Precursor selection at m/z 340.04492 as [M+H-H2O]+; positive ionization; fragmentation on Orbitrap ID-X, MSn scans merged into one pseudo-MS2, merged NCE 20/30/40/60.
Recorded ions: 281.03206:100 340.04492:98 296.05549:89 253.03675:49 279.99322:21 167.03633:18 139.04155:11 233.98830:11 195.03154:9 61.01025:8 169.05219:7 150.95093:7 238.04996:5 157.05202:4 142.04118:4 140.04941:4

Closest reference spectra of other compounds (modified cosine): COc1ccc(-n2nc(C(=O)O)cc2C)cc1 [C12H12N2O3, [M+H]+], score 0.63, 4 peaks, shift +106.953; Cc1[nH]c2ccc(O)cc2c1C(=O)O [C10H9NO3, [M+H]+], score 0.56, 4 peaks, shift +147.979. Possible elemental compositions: C10H12Cl2F3N7 (-0.4 ppm), C17H11NO8 (-0.7 ppm), C17H10F2N3O2P (+0.9 ppm), C17H15Cl2F2NO (-4.7 ppm); 65 CHNOPSFCl formulas within 5 ppm. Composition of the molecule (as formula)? C17H11NO8. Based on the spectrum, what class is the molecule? Benzenoids > Phenanthrenes and derivatives. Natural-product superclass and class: Alkaloids; Tyrosine alkaloids; Aporphine alkaloids. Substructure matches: carboxylic acid, phenol, methoxy, nitro, benzene ring. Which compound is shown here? Aristolochic acid d. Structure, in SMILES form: COc1cc(O)cc2c1cc([N+](=O)[O-])c1c(C(=O)O)cc3c(c12)OCO3. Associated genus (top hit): Aristolochia.
